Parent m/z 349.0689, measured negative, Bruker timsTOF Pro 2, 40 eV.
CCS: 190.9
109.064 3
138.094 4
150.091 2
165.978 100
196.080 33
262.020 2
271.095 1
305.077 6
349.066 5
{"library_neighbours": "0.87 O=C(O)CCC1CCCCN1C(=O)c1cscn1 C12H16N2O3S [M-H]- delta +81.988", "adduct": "[M-H]-", "candidate_formulas": "C11H21F2O6PS (-0.8 ppm), C16H18N2O3S2 (+0.8 ppm), C9H7F5N10 (-3.9 ppm), C9H15FN8O2S2 (+5.2 ppm); 125 CHNOPSFCl formulas within 10 ppm", "formula": "C16H18N2O3S2", "fragments": "305.077 C15H17N2OS2-, 165.978 C7H4NS2-, 138.094 C8H12NO-", "rdbe": "9", "smiles": "O=C(O)CCC1CCCN(C(=O)c2cnc(-c3ccsc3)s2)C1", "name": "3-{1-[2-(thiophen-3-yl)-1,3-thiazole-5-carbonyl]piperidin-3-yl}propanoic acid"}
